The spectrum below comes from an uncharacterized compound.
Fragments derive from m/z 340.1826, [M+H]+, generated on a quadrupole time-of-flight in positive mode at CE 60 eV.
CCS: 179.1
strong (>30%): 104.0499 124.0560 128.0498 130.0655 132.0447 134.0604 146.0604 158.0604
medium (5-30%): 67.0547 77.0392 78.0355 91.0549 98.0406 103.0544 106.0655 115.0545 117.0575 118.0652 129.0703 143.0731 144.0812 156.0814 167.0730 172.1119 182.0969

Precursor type [M+H]+; M(neutral) = 340.1826 - 1.0073 = 339.1753 Da.
Tolerance 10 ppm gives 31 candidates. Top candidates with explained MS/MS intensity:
C17H23F2N3O2 -1.5 ppm, 92%
C20H22FN3O +1.9 ppm, 95%
C18H27FNO2P -3.0 ppm, 95%
C17H26FN3OS -8.1 ppm, 92%
Tied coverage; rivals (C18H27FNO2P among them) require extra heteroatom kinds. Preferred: C20H22FN3O, +1.9 ppm, RDBE 11.
The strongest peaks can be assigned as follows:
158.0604 C10H8NO+, loss of C10H15FN2
146.0604 C9H8NO+, loss of C11H15FN2
132.0447 C8H6NO+, loss of C12H17FN2
130.0655 C9H8N+, loss of C11H15FN2O
128.0498 C9H6N+, loss of C11H17FN2O
124.0560 C7H7FN+, loss of C13H16N2O
104.0499 C7H6N+, loss of C13H17FN2O
What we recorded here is 4-{[1-(3-fluoropyridin-4-yl)ethyl]amino}-1',2'-dihydrospiro[cyclohexane-1,3'-indol]-2'-one, with formula C20H22FN3O and SMILES CC(NC1CCC2(CC1)C(=O)Nc1ccccc12)c1ccncc1F.
